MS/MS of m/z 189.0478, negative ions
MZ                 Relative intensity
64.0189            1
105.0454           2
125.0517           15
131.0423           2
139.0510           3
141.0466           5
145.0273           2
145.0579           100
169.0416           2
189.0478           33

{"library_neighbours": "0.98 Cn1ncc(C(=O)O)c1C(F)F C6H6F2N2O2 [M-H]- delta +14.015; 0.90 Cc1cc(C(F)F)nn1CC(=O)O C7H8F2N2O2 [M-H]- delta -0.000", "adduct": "[M-H]-", "neutral_mass": "190.0554", "formula": "C7H8F2N2O2", "precursor_ion": "C7H7F2N2O2-", "fragments": "145.0579 C6H7F2N2-, 141.0466 C6H6FN2O-, 125.0517 C6H6FN2-", "neutral_losses": "CO2 (carbon dioxide) to 145.0579", "groups": "carboxylic acid, pyrazole", "smiles": "Cc1nn(C)c(C(F)F)c1C(=O)O", "instrument": "Orbitrap ID-X", "collision_energy": "15% (normalized)"}
